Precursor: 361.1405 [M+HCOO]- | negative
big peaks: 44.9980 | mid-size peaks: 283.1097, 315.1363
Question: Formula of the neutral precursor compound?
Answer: C17H20N2O4
Question: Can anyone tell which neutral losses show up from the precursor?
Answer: CH2O2 (formic acid from the adduct) to 315.1363
Question: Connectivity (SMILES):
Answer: COC1(CNC(=O)CN2C(=O)CCC2=O)Cc2ccccc2C1
Question: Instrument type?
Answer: Orbitrap ID-X
Question: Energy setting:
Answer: 15% (normalized)
